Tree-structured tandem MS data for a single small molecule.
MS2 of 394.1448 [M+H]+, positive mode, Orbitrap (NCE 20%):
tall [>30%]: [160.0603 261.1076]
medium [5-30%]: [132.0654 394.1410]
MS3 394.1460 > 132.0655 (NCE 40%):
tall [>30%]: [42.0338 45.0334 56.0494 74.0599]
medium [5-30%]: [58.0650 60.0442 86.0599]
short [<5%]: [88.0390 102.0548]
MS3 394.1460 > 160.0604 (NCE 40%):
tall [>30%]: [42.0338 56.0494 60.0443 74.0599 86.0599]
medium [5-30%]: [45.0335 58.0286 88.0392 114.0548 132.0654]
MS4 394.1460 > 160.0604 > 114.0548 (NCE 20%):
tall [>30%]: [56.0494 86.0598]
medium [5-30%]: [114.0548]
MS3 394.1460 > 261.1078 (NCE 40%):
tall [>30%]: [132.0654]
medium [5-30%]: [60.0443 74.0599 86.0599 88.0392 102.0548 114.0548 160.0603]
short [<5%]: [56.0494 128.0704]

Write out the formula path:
C14H24N3O10+ -(C9H14N2O7)-> C5H10NO3+
C14H24N3O10+ -(C8H14N2O6)-> C6H10NO4+ -(CH2O2)-> C5H8NO2+
C14H24N3O10+ -(C4H7NO4)-> C10H17N2O6+
Neutral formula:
C14H23N3O10
Any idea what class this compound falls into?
Carboxylic acids and derivatives / Pentacarboxylic acids and derivatives
Give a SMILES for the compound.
O=C(O)CN(CCN(CC(=O)O)CC(=O)O)CCN(CC(=O)O)CC(=O)O
Name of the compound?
Pentetic acid
